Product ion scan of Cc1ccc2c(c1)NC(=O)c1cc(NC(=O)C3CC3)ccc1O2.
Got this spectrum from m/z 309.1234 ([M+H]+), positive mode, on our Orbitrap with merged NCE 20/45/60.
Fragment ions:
# +++ (over 30%)
309.123
# ++ (5 to 30%)
69.033 93.057 120.044 148.039 188.071 211.087 212.071 239.081 241.097
# + (up to 5%)
92.049 110.060
